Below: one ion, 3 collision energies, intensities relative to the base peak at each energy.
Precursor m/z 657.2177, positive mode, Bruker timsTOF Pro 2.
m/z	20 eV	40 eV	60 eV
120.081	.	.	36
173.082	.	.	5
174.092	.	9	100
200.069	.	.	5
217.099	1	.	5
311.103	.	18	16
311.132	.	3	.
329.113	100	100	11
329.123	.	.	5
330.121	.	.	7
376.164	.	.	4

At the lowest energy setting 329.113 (C17H17N2O5+) is the base peak; at the highest, 174.092 (C11H12NO+) is.
Which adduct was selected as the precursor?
[2M+H]+
Provide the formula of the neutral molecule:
C17H16N2O5
Structure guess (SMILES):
CC1CC(NC(=O)c2ccc(C(=O)O)o2)C(=O)N1c1ccccc1
